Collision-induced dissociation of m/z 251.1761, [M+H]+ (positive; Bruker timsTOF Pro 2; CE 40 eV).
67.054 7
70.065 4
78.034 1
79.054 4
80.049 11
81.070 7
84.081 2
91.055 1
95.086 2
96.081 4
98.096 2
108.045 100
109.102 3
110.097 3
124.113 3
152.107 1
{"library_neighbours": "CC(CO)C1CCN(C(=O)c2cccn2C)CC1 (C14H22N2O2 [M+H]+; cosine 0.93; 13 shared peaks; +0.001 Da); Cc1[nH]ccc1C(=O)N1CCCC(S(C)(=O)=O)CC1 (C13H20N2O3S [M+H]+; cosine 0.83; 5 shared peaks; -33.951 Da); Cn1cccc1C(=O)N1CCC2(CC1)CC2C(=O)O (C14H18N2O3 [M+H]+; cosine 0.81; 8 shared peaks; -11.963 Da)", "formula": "C14H22N2O2", "precursor_ion": "C14H23N2O2+", "name": "2-[1-(1-methyl-1H-pyrrole-2-carbonyl)azepan-4-yl]ethan-1-ol", "smiles": "Cn1cccc1C(=O)N1CCCC(CCO)CC1"}
